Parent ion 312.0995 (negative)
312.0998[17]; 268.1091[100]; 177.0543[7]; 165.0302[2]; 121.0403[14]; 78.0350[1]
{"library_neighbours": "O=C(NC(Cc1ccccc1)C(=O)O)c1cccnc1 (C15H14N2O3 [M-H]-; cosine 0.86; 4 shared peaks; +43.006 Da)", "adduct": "[M-H]-", "neutral_mass": "313.1063", "candidate_formulas": "C9H15N9O2S (-0.5 ppm), C16H15N3O4 (+1.7 ppm), C16H15F4NO (-7.0 ppm); 45 CHNOPSFCl formulas within 10 ppm", "formula": "C16H15N3O4", "name": "4-[(1-carbamoyl-2-phenylethyl)carbamoyl]pyridine-2-carboxylic acid", "smiles": "NC(=O)C(Cc1ccccc1)NC(=O)c1ccnc(C(=O)O)c1", "instrument": "Bruker timsTOF Pro 2", "collision_energy": "20/40/60 eV combined", "ccs": "173.2"}
